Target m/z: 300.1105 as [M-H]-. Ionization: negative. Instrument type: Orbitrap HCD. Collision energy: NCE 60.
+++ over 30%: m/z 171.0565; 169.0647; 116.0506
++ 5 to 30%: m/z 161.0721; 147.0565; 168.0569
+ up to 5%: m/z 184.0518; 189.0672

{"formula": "C14H15N5O3", "groups": "amide, methoxy, benzene ring", "smiles": "C(COC)NC(=O)c1nnn2c1c(=O)[nH]c1cc(C)ccc12", "name": "N-(2-METHOXYETHYL)-7-METHYL-4-OXO-4H,5H-[1,2,3]TRIAZOLO[1,5-A]QUINOXALINE-3-CARBOXAMIDE"}
